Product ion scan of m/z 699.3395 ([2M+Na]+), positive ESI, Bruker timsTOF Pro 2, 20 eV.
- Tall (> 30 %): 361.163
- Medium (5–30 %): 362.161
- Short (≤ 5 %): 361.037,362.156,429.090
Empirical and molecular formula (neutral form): C19H22N4O2. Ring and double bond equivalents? 11.
